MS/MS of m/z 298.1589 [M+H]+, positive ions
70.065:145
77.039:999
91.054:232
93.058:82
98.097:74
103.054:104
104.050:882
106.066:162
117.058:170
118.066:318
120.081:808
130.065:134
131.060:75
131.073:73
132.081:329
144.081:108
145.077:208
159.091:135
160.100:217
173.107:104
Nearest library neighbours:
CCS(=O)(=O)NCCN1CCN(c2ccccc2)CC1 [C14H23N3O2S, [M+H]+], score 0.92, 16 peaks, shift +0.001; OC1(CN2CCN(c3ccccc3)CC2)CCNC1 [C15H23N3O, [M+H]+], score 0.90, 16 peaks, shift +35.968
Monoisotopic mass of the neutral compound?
297.1511
Which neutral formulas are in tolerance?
C12H17F2N7 (+0.9 ppm), C14H23N3O2S (+1.8 ppm), C9H18F3N7O (-2.9 ppm), C10H23N3O7 (-6.7 ppm), C11H27N3O2S2 (-9.6 ppm); 22 CHNOPSFCl formulas within 10 ppm
Proposed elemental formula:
C14H23N3O2S
What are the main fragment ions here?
160.100 C10H12N2+, 145.077 C9H9N2+, 132.081 C9H10N+, 120.081 C8H10N+, 118.066 C8H8N+, 104.050 C7H6N+, 91.054 C7H7+, 77.039 C6H5+
Contained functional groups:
tertiary amine; aniline nitrogen; sulfonamide; benzene ring; piperazine
Top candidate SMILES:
CC(CN1CCN(c2ccccc2)CC1)NS(C)(=O)=O
MS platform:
Bruker timsTOF Pro 2
Which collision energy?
60 eV
CCS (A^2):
167.8
